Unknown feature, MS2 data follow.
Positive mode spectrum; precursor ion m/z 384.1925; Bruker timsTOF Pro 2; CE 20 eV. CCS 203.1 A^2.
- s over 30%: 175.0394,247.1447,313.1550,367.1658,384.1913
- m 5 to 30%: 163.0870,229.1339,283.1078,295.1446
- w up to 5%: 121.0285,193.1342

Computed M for [M+H]+: 384.1925 - 1.0073 = 383.1852
We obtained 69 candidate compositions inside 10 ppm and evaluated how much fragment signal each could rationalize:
C14H25N9O2S +0.1 ppm, 100%
C21H25N3O4 +1.9 ppm, 100%
C19H30NO5P -2.4 ppm, 100%
C16H26ClN7O2 +4.1 ppm, 100%
C15H26N7O3P +4.6 ppm, 100%
Tie-break: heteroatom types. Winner C21H25N3O4 (+1.9 ppm, RDBE 11); runner-up C14H25N9O2S needs more element kinds.
Identify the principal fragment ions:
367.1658 C21H23N2O4+, loss of ammonia (H3N)
313.1550 C18H21N2O3+, loss of C3H5NO
295.1446 C18H19N2O2+, loss of C3H7NO2
247.1447 C14H19N2O2+, loss of C7H7NO2
175.0394 C10H7O3+, loss of C11H19N3O
Compound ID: 2-[2-({4-[(oxan-4-yl)amino]phenyl}carbamoyl)ethoxy]benzamide; molecular formula C21H25N3O4; SMILES NC(=O)c1ccccc1OCCC(=O)Nc1ccc(NC2CCOCC2)cc1
